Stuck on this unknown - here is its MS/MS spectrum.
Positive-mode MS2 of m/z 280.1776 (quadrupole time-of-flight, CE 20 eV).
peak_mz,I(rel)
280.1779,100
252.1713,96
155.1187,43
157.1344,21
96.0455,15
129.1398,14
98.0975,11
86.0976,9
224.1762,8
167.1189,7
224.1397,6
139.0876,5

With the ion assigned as [M+H]+, the free molecule has mass 280.1776 - 1.0073 = 279.1703.
Neutral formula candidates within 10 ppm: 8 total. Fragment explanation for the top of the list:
C10H22FN5O3 -1.2 ppm, 95%
C13H21N5O2 +2.9 ppm, 100%
C11H26N3O3P -3.1 ppm, 85%
C12H26ClN3O2 -3.7 ppm, 64%
C8H22ClN9 +5.9 ppm, 85%
C13H21N5O2 explains the most fragment signal, so it is taken as the formula (+2.9 ppm, 6 rings plus double bonds).
Annotated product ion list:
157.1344 C8H17N2O+, loss of C5H5N3O
155.1187 C8H15N2O+, loss of C5H7N3O
129.1398 C7H17N2+, loss of C6H5N3O2
98.0975 C6H12N+, loss of C7H10N4O2
96.0455 C5H6NO+, loss of C8H16N4O
Substructures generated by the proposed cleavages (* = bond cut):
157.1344 *N1CCCN(CCC)C(=O)C1
155.1187 *N1CCCN(CCC)C(=O)C1
98.0975 *CCCN(*)CCC
Record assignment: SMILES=n1cc(C(=O)N2CCCN(CCC)C(=O)C2)n(CC)n1; formula=C13H21N5O2
